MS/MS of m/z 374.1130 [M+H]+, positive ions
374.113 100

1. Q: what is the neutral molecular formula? C21H15N3O4
2. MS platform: Orbitrap ID-X
3. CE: NCE 20%
